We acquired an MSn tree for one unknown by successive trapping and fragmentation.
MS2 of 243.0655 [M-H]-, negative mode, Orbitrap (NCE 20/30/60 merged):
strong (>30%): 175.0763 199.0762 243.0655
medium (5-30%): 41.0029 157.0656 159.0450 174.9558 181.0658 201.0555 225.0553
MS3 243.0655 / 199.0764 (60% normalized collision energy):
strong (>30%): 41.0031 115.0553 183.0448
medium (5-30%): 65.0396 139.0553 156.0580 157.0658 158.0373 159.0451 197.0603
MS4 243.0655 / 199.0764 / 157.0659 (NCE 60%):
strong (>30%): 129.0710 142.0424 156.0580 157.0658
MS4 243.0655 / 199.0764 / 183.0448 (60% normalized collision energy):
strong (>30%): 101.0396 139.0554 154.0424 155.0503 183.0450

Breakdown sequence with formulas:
C14H11O4-, minus CO2 gives C13H11O2-, minus C2H2O gives C11H9O-
C14H11O4-, minus CO2 gives C13H11O2-, minus CH4 gives C12H7O2-
FORMULA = C14H12O4
NP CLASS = Shikimates and Phenylpropanoids / Stilbenoids / Monomeric stilbenes
NAME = Oxyresveratrol
SMILES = Oc1cc(O)cc(C=Cc2ccc(O)cc2O)c1
REPORTED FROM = Veratrum grandiflorum, Morus alba, Milicia excelsa and 13 more
